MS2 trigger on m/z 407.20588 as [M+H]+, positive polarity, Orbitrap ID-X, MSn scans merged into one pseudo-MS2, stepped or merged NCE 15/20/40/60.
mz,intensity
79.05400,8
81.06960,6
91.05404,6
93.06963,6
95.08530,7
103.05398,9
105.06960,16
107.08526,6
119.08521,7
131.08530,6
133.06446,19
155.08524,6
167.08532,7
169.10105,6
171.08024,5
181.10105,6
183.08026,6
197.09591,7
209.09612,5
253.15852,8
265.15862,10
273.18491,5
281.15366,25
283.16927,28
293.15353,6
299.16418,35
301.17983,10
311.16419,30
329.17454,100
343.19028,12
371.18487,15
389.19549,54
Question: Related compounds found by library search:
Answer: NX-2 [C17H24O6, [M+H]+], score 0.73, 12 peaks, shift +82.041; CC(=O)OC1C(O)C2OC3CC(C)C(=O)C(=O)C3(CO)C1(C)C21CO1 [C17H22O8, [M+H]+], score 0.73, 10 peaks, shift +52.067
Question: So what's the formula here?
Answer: C22H30O7
Question: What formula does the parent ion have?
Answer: C22H31O7+
Question: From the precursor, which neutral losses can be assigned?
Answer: H2O (water) to 389.19549
Question: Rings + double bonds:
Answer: 8
Question: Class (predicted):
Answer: Lipids and lipid-like molecules / Prenol lipids
Question: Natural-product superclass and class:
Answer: Terpenoids / Diterpenoids / Kaurane and Phyllocladane diterpenoids
Question: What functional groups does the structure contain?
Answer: ester; ketone; alcohol
Question: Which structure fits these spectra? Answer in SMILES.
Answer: C12(O)OCC3(C(OC(C)=O)CCC(C)(C)C3C1O)C1CCC3C(=C)C(=O)C12C3O
Question: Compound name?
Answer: Lasiokaurin
Question: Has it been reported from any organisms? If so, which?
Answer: Isodon longitubus, Isodon rugosus, Isodon rubescens, Isodon serra, among others
